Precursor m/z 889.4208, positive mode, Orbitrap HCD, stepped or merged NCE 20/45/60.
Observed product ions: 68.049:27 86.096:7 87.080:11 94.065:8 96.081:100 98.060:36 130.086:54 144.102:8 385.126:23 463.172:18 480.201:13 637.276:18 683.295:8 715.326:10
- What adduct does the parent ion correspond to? [M+H]+
- Formula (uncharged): C49H54F2N8O6
- To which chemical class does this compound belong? Benzenoids > Fluorenes
- Name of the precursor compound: Ledipasvir
- Output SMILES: COC(=O)NC(C(=O)N1CC2(CC2)CC1c1ncc(-c2ccc3c(c2)C(F)(F)c2cc(-c4ccc5nc(C6C7CCC(C7)N6C(=O)C(NC(=O)OC)C(C)C)[nH]c5c4)ccc2-3)[nH]1)C(C)C
